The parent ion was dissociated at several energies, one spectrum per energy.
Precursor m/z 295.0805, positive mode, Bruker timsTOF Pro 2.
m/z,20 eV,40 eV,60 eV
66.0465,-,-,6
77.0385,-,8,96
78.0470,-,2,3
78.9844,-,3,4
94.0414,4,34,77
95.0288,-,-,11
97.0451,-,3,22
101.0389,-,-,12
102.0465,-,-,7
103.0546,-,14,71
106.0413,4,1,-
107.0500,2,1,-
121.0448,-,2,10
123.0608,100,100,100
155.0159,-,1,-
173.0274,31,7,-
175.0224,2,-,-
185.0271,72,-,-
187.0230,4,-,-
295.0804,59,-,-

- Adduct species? [M+H]+
- What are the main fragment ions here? 185.0271 C8H9O3S+, 173.0274 C7H9O3S+, 123.0608 C8H8F+, 103.0546 C8H7+, 101.0389 C8H5+, 97.0451 C6H6F+, 95.0288 C6H4F+, 94.0414 C6H6O+
- Composition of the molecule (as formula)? C15H15FO3S
- SMILES: Cc1ccc(F)cc1COc1ccc(S(C)(=O)=O)cc1
- State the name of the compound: 4-fluoro-2-[(4-methanesulfonylphenoxy)methyl]-1-methylbenzene
